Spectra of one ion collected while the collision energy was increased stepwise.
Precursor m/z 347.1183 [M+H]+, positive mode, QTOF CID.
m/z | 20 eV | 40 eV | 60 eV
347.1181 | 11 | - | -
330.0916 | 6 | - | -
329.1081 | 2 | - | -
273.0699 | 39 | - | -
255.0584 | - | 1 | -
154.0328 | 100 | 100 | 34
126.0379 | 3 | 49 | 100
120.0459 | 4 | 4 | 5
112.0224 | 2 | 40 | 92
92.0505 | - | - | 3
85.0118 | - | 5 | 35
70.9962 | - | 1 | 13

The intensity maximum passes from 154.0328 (C7H8NOS+) at low energy to 126.0379 (C6H8NS+) at high energy.
- Label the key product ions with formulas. 273.0699 C14H13N2O2S+; 154.0328 C7H8NOS+; 126.0379 C6H8NS+; 112.0224 C5H6NS+
- So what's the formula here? C16H18N4O3S
- Structure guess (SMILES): Cc1nc(CCC(=O)Nc2ccc(C(=O)NCC(N)=O)cc2)cs1
